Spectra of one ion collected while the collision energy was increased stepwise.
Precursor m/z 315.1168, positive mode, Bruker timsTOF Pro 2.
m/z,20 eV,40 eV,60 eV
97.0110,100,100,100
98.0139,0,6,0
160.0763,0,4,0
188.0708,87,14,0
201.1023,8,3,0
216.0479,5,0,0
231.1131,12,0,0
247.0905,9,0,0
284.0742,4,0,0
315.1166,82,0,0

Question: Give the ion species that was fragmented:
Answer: [M+H]+
Question: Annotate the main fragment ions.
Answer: 231.1131 C13H15N2O2+, 188.0708 C11H10NO2+, 97.0110 C5H5S+
Question: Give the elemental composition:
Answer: C17H18N2O2S
Question: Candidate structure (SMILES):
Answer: CN(Cc1ccsc1)C(=O)c1cccc(NC(=O)C2CC2)c1
Question: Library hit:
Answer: 3-cyclopropaneamido-N-methyl-N-[(thiophen-3-yl)methyl]benzamide
